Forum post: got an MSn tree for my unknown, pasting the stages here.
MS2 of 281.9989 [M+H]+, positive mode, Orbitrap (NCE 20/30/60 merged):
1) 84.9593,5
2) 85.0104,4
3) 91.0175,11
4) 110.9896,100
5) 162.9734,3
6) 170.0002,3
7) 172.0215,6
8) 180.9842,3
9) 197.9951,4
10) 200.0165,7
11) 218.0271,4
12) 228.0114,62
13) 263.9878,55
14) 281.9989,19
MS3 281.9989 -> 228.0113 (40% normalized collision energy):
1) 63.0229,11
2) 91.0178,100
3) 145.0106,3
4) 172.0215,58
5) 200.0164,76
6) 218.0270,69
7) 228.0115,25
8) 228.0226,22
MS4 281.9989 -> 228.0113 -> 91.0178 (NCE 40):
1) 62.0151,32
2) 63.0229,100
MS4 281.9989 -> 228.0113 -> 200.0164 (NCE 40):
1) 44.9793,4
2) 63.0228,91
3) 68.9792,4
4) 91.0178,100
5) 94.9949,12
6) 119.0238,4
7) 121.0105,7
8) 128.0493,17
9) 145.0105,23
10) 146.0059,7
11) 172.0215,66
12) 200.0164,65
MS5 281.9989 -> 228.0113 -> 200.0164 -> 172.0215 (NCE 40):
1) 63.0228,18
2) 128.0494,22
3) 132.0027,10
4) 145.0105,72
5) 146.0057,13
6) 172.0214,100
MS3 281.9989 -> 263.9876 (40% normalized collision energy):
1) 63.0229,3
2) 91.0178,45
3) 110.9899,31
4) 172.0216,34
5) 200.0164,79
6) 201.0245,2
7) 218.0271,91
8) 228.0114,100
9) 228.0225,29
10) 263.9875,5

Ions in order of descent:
C12H9ClNO3S+ -(ClH3O)-> C12H6NO2S+ -(C6H3NOS)-> C6H3O+
C12H9ClNO3S+ -(ClH3O)-> C12H6NO2S+ -(CO)-> C11H6NOS+ -(CO)-> C10H6NS+
C12H9ClNO3S+ -(H2O)-> C12H7ClNO2S+
Q: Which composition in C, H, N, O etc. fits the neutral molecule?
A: C12H8ClNO3S
Q: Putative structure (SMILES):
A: O=C(O)c1ccc(Cl)c(NC(=O)c2cccs2)c1
Q: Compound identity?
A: 4-chloro-3-(thiophene-2-amido)benzoic acid
